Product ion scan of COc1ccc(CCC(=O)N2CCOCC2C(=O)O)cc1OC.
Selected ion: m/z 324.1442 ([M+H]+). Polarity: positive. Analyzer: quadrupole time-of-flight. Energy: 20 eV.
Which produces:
mass_to_charge: 86.060 ab: 17 / mass_to_charge: 132.066 ab: 82 / mass_to_charge: 151.076 ab: 100
mass_to_charge: 165.092 ab: 2 / mass_to_charge: 193.087 ab: 22 / mass_to_charge: 278.139 ab: 3
mass_to_charge: 324.145 ab: 5
CCS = 175.9
